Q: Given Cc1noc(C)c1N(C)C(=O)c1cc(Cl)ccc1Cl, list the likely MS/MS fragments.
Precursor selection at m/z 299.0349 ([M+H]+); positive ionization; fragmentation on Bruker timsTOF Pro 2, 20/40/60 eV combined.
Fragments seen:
peak_list:
  - [108.9842, 15.6, "C6H2Cl+"]
  - [144.9610, 36.3, "C6H3Cl2+"]
  - [172.9575, 100.0, "C7H3Cl2O+"]
  - [242.0136, 3.1]
